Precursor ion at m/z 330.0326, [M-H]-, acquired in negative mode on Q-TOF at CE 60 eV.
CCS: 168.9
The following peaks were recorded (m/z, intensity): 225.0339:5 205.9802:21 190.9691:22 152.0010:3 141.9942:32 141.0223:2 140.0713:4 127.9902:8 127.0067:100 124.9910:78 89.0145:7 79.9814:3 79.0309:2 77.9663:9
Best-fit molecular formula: C12H14ClN3O4S. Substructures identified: carboxylic acid, aniline nitrogen, sulfonamide, pyridine, pyrrolidine, aryl chloride. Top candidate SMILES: Nc1ncc(Cl)cc1S(=O)(=O)N1C2CCC1C(C(=O)O)C2.
